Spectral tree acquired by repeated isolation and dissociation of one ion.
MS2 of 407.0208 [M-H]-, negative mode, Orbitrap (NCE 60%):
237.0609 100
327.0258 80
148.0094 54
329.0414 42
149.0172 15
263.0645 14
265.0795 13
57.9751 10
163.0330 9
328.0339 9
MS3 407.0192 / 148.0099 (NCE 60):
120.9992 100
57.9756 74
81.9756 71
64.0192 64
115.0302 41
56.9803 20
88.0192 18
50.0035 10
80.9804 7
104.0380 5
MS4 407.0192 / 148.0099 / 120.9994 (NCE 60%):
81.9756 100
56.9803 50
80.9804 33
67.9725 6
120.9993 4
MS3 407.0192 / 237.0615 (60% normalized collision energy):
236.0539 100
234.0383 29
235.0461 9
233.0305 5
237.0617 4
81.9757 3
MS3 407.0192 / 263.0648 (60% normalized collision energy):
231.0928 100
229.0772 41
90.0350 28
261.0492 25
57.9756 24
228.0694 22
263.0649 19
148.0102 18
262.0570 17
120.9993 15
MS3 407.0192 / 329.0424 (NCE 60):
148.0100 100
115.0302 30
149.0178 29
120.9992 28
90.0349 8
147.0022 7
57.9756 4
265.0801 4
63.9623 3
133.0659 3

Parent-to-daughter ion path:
C17H15N2O4S3-, minus C10H11O4S2 gives C7H4N2S-, minus CHN gives C6H3NS-
C17H15N2O4S3-, minus CH2O2S gives C16H13N2O2S2-
FORMULA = C17H16N2O4S3
SMILES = CS(=O)(=O)c1nc2ccc(NS(=O)(=O)c3ccc4c(c3)CCC4)cc2s1
